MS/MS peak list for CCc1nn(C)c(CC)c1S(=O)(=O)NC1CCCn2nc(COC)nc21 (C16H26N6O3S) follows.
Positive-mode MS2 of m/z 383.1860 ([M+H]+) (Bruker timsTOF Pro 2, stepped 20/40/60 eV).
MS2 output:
big peaks, >30%:
383.1871 [C16H27N6O3S+]
mid-size peaks, 5-30%:
134.0721 [C7H8N3+] 136.0879 [C7H10N3+] 137.1081 [C8H13N2+] 151.0987 [C7H11N4+] 166.0984 [C8H12N3O+] 201.0701 351.1607 [C15H23N6O2S+]
